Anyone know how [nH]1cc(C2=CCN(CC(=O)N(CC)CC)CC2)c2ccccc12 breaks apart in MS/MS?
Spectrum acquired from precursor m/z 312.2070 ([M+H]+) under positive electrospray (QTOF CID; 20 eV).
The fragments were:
strong (>30%): 143.118 [C7H15N2O+]
medium (5-30%): 86.097 [C5H12N+] 182.097 [C13H12N+]
weak (<5%): 72.081 [C4H10N+]
CCS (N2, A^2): 183.7
